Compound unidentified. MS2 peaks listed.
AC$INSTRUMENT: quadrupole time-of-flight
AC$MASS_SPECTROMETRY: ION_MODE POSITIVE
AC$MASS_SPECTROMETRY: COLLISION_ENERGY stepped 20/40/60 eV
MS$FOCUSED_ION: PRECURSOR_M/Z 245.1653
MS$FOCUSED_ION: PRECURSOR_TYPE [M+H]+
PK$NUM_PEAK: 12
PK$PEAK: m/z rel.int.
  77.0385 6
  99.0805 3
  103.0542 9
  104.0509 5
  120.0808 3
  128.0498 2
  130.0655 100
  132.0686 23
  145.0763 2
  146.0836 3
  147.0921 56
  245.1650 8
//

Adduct [M+H]+ -> M = 245.1653 - 1.0073 = 244.1580 Da
Searched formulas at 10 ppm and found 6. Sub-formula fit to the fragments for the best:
C15H20N2O +1.9 ppm, 98%
C12H21FN2O2 -2.8 ppm, 4%
C13H25O2P -4.9 ppm, 1%
C8H17FN8 +8.2 ppm, 92%
Best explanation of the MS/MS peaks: C15H20N2O (+1.9 ppm, RDBE 7).
The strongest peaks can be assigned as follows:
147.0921 C9H11N2+, loss of C6H10O
132.0686 C8H8N2+, loss of C7H13O
130.0655 C9H8N+, loss of C6H13NO
99.0805 C6H11O+, loss of C9H10N2
77.0385 C6H5+, loss of C9H16N2O; phenyl
Bond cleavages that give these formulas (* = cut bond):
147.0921 *Nc1c(C)[nH]c2ccccc12
132.0686 *Nc1c(*)[nH]c2ccccc12
130.0655 *c1c(C)[nH]c2ccccc12
99.0805 *C(=O)CC(C)(C)C
The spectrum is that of 3,3-dimethyl-N-(2-methyl-1H-indol-3-yl)butanamide, C15H20N2O, SMILES Cc1[nH]c2ccccc2c1NC(=O)CC(C)(C)C.
